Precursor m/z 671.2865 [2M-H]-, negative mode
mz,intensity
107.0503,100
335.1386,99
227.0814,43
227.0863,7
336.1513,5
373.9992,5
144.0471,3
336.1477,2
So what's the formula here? C20H20N2O3. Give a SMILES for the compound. c1ccc(OC(C)CNC(=O)c2cc3ccccc3c(=O)[nH]2)cc1C. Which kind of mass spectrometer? Bruker timsTOF Pro 2. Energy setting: 20/40/60 eV combined. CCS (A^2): 257.4.
